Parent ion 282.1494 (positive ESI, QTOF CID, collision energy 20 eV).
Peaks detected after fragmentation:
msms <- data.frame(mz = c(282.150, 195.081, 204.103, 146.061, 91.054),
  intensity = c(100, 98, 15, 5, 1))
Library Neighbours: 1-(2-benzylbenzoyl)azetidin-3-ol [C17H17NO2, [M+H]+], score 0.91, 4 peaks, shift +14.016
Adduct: [M+H]+
Candidate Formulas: C18H19NO2 (+1.9 ppm), C12H21F2NO4 (-6.2 ppm), C11H24FN3S2 (+9.1 ppm), C12H24ClNO4 (+9.7 ppm); 17 CHNOPSFCl formulas within 10 ppm
Formula: C18H19NO2
Precursor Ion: C18H20NO2+
Groups: amide, alcohol, benzene ring
Smiles: C(O)C1CN(C(=O)c2ccccc2Cc2ccccc2)C1
